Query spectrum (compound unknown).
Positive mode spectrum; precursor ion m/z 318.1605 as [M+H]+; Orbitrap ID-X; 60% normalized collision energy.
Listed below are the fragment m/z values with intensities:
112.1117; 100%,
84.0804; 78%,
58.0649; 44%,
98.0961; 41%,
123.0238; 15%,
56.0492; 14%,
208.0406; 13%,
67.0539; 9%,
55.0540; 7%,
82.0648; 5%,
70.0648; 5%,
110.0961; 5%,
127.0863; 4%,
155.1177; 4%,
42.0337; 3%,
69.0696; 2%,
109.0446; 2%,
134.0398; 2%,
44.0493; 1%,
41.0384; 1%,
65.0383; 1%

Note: [M+H]+ assumed; M = 318.1605 - 1.0073 = 317.1532 Da.
15 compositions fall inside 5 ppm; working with C17H20FN3O2 (-2.3 ppm; RDBE 9).
Peak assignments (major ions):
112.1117 C7H14N+, loss of C10H7FN2O2
98.0961 C6H12N+, loss of C11H9FN2O2
84.0804 C5H10N+, loss of C12H11FN2O2
58.0649 C3H8N+, loss of C14H13FN2O2
56.0492 C3H6N+, loss of C14H15FN2O2
We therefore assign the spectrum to CCN1CCCC1CNC(=O)c1cc(-c2ccccc2F)on1, a compound of formula C17H20FN3O2.
